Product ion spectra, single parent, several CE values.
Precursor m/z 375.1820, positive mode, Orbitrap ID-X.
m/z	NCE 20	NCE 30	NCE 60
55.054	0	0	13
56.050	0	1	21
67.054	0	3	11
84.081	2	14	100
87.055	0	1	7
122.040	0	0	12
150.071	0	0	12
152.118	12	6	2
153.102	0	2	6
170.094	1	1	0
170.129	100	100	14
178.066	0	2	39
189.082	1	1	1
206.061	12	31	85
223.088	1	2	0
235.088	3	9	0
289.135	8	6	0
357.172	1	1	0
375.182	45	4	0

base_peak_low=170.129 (C8H16N3O+); base_peak_high=84.081 (C5H10N+)
Which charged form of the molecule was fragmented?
[M+H]+
Assigned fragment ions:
206.061 C11H9FNO2+, 178.066 C10H9FNO+, 170.129 C8H16N3O+, 152.118 C8H14N3+, 150.071 C9H9FN+, 122.040 C7H5FN+, 84.081 C5H10N+, 67.054 C5H7+
Q: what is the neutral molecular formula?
C19H23FN4O3
Structural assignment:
O=C(C1CCN(c2ccc(F)cc2)C1=O)N1CCC(N2CCNC2=O)CC1
